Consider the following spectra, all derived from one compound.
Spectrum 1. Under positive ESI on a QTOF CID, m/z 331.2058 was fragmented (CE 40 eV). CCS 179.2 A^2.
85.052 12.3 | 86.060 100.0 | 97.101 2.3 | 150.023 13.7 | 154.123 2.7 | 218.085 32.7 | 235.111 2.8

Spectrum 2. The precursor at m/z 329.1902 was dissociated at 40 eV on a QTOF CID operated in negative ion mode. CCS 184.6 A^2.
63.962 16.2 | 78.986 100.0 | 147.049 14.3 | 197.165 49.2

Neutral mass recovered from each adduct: 330.1985 from 331.2058 as [M+H]+; 330.1975 from 329.1902 as [M-H]-.
{"formula": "C16H30N2O3S", "fragments": "from the [M-H]- precursor, 197.165 C11H21N2O-, 147.049 C6H11O2S-, 78.986 CH3O2S-, 63.962 O2S-", "smiles": "O=C(CS(=O)(=O)C1CCCC1)NCCNC1CCCCCC1"}
